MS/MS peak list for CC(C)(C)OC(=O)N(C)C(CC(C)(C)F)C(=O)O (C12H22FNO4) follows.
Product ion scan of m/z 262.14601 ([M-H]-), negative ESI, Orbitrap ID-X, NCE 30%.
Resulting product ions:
**above 30% of base peak** 168.06573; 188.07188; 242.13879
**5-30%** 57.03404; 73.06522; 96.08121; 124.07601; 140.07100; 142.08640; 153.04248; 173.04829; 186.07642
**below 5%** 262.14533
